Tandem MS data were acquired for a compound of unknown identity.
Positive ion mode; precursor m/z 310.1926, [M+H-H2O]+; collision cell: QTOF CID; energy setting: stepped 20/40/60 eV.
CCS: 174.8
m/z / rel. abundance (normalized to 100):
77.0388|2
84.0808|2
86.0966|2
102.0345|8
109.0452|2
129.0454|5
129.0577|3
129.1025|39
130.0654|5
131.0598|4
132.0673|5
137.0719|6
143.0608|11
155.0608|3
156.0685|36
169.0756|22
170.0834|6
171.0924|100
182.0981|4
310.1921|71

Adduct [M+H-H2O]+ -> M = 310.1926 + 17.0033 = 327.1959 Da
With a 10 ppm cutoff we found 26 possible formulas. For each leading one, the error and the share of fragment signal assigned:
C10H27FN7O2P +3.4 ppm, 70%
C19H25N3O2 +3.7 ppm, 99%
C12H22FN9O +8.4 ppm, 88%
Top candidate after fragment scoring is C19H25N3O2 at +3.7 ppm with RDBE 9.
Going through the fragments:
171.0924 C11H11N2+, loss of C8H13NO
170.0834 C11H10N2+, loss of C8H14NO
169.0756 C11H9N2+, loss of C8H15NO
156.0685 C10H8N2+, loss of C9H16NO
143.0608 C9H7N2+, loss of C10H17NO
132.0673 C8H8N2+, loss of C11H16NO
102.0345 C7H4N+, loss of C12H20N2O
Fragment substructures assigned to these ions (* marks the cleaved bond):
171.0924 *Cc1nc2ccccc2n1C1CC1
170.0834 *Cc1nc2ccccc2n1C1CC1
169.0756 *Cc1nc2ccccc2n1C1CC1
156.0685 *c1nc2ccccc2n1C1CC1
These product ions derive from COC(=O)C1CCC(NCc2nc3ccccc3n2C2CC2)CC1, molecular formula C19H25N3O2.
